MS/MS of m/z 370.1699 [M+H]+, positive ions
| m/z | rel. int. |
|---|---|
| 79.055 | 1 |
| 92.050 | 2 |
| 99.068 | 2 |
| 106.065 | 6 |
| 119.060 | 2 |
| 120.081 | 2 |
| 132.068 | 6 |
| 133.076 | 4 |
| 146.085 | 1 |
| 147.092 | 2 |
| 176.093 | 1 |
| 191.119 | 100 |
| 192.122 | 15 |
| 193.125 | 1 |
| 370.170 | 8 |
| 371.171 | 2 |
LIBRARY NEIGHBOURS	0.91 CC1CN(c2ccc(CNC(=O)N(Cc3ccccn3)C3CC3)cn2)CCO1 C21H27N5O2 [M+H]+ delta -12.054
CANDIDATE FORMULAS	C19H23N5OS (+0.8 ppm), C18H28ClN3OS (-4.2 ppm), C15H31NO5S2 (-4.7 ppm); 61 CHNOPSFCl formulas within 10 ppm
FORMULA	C19H23N5OS
SMILES	Cc1nc(NCc2ccc(N3CCOC(C)C3)nc2)c2c(C)csc2n1
INSTRUMENT	Bruker timsTOF Pro 2
COLLISION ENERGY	stepped 20/40/60 eV
CCS	199.2
